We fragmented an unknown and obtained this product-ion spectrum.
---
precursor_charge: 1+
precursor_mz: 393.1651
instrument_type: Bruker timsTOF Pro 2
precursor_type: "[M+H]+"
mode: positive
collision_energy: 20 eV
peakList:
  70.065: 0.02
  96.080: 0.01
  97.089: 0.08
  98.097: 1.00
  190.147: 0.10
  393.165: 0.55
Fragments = 98.097 C6H12N+; 97.089 C6H11N+
Formula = C20H25FN2O3S
Groups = methoxy, tertiary amine, aniline nitrogen, sulfonamide, benzene ring, piperidine, aryl fluoride
Smiles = N1(C)CCC(N(c2ccccc2)S(=O)(=O)c2ccc(OC)c(F)c2C)CC1
